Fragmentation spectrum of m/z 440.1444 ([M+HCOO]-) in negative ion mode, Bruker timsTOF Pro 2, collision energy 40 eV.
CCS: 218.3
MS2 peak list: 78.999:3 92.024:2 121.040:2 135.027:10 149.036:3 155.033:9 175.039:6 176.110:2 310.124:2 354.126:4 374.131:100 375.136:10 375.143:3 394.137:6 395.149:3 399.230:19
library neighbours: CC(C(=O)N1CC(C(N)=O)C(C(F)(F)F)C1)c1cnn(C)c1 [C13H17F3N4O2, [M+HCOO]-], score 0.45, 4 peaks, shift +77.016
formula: C19H20F3N3O3
fragments: 394.137 C19H19F3N3O3-, 374.131 C19H18F2N3O3-, 354.126 C19H17FN3O3-
smiles: O=C(NCc1cccc(N2CCOCC2)n1)c1cccc(OCC(F)(F)F)c1
